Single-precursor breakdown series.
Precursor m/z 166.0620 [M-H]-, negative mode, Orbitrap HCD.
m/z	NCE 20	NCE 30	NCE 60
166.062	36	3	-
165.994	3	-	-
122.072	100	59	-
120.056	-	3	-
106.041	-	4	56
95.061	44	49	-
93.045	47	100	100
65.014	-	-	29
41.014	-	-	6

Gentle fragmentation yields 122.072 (C6H8N3-) as the main ion, while stronger fragmentation makes 93.045 (C5H5N2-) the main ion.
Question: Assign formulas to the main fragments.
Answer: 122.072 C6H8N3-; 106.041 C5H4N3-; 95.061 C5H7N2-; 93.045 C5H5N2-
Question: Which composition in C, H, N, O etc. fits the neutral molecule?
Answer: C7H9N3O2
Question: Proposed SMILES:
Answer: n1cnc(C)cc1NCC(=O)O
